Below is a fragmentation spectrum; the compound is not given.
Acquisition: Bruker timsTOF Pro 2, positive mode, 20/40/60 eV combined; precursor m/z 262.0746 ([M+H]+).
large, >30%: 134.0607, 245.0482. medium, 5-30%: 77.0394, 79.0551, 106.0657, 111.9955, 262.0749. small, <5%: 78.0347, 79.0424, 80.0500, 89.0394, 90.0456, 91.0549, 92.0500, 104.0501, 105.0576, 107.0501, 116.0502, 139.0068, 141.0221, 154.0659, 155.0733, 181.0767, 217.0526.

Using [M+H]+, the arithmetic 262.0746 - 1.0073 gives 261.0673 Da for M.
Formula: C13H12ClN3O, +1.7 ppm, RDBE 9 (one of 26 candidates at 10 ppm).
Formulas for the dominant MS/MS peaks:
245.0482 C13H10ClN2O+, loss of ammonia (H3N)
134.0607 C8H8NO+, loss of C5H5ClN2
106.0657 C7H8N+, loss of C6H5ClN2O
79.0551 C6H7+, loss of C7H6ClN3O
77.0394 C6H5+, loss of C7H8ClN3O; phenyl
The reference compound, NC(=O)c1cccc(CNc2ccc(Cl)cn2)c1, has the formula C13H12ClN3O.
